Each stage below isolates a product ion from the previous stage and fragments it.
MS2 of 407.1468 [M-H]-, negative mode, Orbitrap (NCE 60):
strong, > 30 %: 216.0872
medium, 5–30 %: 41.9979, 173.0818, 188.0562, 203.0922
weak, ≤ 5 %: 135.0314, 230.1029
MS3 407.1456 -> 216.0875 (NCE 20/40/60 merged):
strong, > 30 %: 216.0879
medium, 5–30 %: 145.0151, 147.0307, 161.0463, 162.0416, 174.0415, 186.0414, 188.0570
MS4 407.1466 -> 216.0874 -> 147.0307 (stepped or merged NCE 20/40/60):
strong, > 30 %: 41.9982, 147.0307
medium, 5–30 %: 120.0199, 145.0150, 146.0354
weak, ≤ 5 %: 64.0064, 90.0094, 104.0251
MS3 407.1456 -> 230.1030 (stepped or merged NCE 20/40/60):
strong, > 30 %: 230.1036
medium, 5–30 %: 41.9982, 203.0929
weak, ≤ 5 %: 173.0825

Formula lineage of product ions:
C20H19N6O4- -(C10H9NO3)-> C10H10N5O- -(C4H7N)-> C6H3N4O-
C20H19N6O4- -(C9H7NO3)-> C11H12N5O-
Give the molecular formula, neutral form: C20H20N6O4. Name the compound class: Benzoic acids and derivatives. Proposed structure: COC(=O)c1ccc(NC(=O)Cn2cnc3nc(N4CCCC4)ncc3c2=O)cc1.
